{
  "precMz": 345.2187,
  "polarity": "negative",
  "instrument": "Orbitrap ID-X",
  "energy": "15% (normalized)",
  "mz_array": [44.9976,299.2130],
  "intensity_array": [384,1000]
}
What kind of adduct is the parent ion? [M+HCOO]-. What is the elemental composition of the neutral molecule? C19H28N2O. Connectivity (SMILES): CCCC(CCC)C(=O)NCCc1c[nH]c2ccc(C)cc12.
